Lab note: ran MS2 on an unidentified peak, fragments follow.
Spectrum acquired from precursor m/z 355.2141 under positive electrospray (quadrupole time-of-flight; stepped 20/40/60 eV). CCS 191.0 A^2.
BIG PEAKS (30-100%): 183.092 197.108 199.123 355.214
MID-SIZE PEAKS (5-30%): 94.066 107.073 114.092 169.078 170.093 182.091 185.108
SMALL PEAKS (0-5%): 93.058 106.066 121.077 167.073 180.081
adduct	[M+H]+
formula	C20H26N4O2
smiles	COCC1(C(N)=O)CCCN1Cc1ccc(N(C)c2ccccc2)nc1
name	2-(methoxymethyl)-1-({6-[methyl(phenyl)amino]pyridin-3-yl}methyl)pyrrolidine-2-carboxamide
